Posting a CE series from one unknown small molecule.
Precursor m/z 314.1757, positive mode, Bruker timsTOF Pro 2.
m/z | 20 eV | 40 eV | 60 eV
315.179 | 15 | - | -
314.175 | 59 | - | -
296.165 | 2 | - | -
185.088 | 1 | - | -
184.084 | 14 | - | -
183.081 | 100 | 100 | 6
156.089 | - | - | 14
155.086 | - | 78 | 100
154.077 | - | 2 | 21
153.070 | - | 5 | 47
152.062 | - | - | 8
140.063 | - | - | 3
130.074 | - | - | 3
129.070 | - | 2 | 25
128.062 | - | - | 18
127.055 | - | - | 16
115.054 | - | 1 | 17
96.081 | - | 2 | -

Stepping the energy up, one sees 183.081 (C13H11O+) lose its lead to 155.086 (C12H11+).
1. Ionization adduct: [M+H]+
2. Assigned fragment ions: 183.081 C13H11O+, 155.086 C12H11+, 153.070 C12H9+
3. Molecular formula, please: C19H23NO3
4. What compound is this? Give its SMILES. Cc1ccc2c(C(=O)N3CCC(O)(CO)CC3)c(C)ccc2c1
